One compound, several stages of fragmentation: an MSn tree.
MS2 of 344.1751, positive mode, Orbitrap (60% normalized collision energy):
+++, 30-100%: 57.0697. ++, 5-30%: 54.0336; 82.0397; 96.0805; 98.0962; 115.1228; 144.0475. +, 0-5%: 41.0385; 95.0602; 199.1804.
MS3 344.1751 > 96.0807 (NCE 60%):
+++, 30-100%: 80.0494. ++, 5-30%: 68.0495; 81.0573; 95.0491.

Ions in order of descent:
C14H26N5O3S+ -(C8H16N4O3S)-> C6H10N+
adduct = [M+H]+
formula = C14H25N5O3S
smiles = Cn1nncc1S(=O)(=O)N1CCCC(CNC(=O)C(C)(C)C)C1
